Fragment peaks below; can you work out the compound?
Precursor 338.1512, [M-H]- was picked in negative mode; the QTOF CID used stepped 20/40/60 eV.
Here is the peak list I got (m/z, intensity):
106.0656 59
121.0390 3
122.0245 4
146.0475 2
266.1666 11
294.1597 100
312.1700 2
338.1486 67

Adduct [M-H]- -> M = 338.1512 + 1.0073 = 339.1585 Da
Even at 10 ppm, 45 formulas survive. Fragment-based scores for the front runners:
C10H23FN7O3P +0.2 ppm, 99%
C19H21N3O3 +0.5 ppm, 99%
C9H19F2N9O3 +1.7 ppm, 99%
C16H22FN3O4 -2.8 ppm, 99%
Candidate C19H21N3O3 preferred (+0.5 ppm, RDBE 11); candidates such as C9H19F2N9O3 achieve the same coverage only with more heteroatom kinds.
The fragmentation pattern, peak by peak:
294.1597 C18H20N3O-, loss of carbon dioxide (CO2)
266.1666 C17H20N3-, loss of C2O3
122.0245 C6H4NO2-, loss of C13H16N2O
106.0656 C7H8N-, loss of C12H12N2O3
Our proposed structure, C1CC(N(C)c2ccccc2)CCN1C(=O)c1ccnc(C(=O)O)c1, matches the formula C19H21N3O3.
Heads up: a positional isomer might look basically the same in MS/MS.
